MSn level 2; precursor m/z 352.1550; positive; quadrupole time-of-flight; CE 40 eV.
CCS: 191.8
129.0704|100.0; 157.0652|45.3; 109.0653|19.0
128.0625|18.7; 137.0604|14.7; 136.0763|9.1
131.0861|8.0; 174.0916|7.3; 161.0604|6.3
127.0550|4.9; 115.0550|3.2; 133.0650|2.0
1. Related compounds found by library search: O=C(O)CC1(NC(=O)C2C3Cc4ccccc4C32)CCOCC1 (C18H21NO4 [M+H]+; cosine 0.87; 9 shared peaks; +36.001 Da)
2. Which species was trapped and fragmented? [M+H]+
3. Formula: C21H21NO4
4. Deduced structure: N(C(=O)C1C2Cc3ccccc3C21)C(CC(=O)O)c1cccc(OC)c1
5. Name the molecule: 3-({1H,1aH,6H,6aH-cyclopropa[a]inden-1-yl}formamido)-3-(3-methoxyphenyl)propanoic acid
